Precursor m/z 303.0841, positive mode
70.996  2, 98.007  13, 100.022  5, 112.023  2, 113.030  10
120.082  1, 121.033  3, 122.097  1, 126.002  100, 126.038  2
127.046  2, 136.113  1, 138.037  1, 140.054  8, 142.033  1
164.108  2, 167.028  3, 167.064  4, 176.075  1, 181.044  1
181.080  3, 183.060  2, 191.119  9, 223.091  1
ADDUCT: [M+H]+
FORMULA: C12H18N2O3S2
PRECURSOR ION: C12H19N2O3S2+
SMILES: Cc1ncsc1C(=O)N(C(C)CS(C)(=O)=O)C1CC1
NAME: N-cyclopropyl-N-(1-methanesulfonylpropan-2-yl)-4-methyl-1,3-thiazole-5-carboxamide
INSTRUMENT: Bruker timsTOF Pro 2
COLLISION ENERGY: 40 eV
CCS: 163.7
